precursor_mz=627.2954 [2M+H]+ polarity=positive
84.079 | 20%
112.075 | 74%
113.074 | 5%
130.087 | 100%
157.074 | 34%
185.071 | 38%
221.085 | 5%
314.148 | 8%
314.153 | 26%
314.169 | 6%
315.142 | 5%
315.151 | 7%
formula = C17H19N3O3
smiles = O=C(O)C1CCN(C(=O)Cc2ccc(-n3cccn3)cc2)CC1
instrument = Bruker timsTOF Pro 2
collision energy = 60 eV
ccs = 235.0
